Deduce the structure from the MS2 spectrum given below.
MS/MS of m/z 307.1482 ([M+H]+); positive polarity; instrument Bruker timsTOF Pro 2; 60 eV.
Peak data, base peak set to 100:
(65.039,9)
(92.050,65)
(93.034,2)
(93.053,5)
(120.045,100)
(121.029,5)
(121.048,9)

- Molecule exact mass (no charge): 306.1402
- Precursor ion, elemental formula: C16H23N2O2S+
- What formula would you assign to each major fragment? 120.045 C7H6NO+, 92.050 C6H6N+, 65.039 C5H5+
- How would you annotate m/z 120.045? C7H6NO+
- Precursor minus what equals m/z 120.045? C9H17NOS
- Formula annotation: C16H22N2O2S
- how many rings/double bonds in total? 7
- What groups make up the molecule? amide; thioether; benzene ring
- SMILES: CSC1CCCCC1NC(=O)c1ccc(NC(C)=O)cc1
